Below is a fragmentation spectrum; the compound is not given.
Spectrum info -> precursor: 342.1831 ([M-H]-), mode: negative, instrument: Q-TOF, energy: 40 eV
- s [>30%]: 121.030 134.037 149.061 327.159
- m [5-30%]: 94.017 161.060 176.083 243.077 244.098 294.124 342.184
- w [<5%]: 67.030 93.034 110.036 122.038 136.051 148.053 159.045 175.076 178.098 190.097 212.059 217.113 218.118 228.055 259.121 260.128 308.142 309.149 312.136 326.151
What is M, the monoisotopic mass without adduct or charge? 343.1896
Precursor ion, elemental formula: C19H24N3O3-
Annotate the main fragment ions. 327.159 C18H21N3O3-; 294.124 C17H16N3O2-; 176.083 C9H10N3O-; 161.060 C10H9O2-; 149.061 C9H9O2-; 134.037 C6H4N3O-; 121.030 C7H5O2-; 94.017 C4H2N2O-
Peak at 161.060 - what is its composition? C10H9O2-
What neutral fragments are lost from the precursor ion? CH3 (a methyl radical) to 327.159
Which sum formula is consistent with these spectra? C19H25N3O3
Double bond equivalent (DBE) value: 9
Can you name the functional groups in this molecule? amide; methoxy; benzene ring; piperidine; pyrazole
Structure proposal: COc1ccc(CCC2CCCCN2C(=O)c2cc[nH]n2)cc1OC
